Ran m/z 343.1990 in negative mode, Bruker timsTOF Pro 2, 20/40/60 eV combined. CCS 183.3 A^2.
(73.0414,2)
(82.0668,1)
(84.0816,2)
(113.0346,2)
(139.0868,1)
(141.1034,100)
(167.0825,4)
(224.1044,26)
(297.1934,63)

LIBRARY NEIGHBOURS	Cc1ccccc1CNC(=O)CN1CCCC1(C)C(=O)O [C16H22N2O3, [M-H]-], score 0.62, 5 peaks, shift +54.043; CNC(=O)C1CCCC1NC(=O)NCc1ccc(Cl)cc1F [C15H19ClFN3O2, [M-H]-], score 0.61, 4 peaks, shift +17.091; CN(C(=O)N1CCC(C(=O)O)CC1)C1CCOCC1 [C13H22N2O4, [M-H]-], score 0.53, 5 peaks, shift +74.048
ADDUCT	[M+HCOO]-
FORMULA	C14H26N4O3
FRAGMENTS	297.1934 C14H25N4O3-; 224.1044 C10H14N3O3-; 167.0825 C8H11N2O2-; 141.1034 C7H13N2O-
NEUTRAL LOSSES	CH2O2 (formic acid from the adduct) to 297.1934
RDBE	4
SMILES	CCN(CC)C(=O)CNC(=O)NCC(=O)NC1CCCC1
NAME	2-({[(cyclopentylcarbamoyl)methyl]carbamoyl}amino)-N,N-diethylacetamide
